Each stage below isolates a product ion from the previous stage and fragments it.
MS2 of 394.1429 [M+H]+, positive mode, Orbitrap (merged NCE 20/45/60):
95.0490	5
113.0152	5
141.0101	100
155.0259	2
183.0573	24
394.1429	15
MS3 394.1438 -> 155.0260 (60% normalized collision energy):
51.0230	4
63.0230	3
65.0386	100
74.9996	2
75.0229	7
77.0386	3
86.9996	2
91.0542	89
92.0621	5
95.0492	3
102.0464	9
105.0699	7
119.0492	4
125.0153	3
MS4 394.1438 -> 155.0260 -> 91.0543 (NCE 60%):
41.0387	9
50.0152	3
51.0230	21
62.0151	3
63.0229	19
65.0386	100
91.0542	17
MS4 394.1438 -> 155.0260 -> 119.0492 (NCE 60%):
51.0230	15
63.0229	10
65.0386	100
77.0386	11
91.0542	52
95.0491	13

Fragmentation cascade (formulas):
C21H21ClN5O+ -(C13H13N5)-> C8H8ClO+ -(CHClO)-> C7H7+
C21H21ClN5O+ -(C13H13N5)-> C8H8ClO+ -(ClH)-> C8H7O+
What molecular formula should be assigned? C21H20ClN5O. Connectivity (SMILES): CC(C)Oc1cc(Cl)ccc1CNc1cc(-c2ccccc2)nc2ncnn12.
